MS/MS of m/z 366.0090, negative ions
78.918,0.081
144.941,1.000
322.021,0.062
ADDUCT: [M-H]-
FORMULA: C14H14BrN3O4
SMILES: O=C(O)C1CCCN1C(=O)c1ccc(Cn2cc(Br)cn2)o1
INSTRUMENT: Bruker timsTOF Pro 2
COLLISION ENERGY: 40 eV
CCS: 183.6
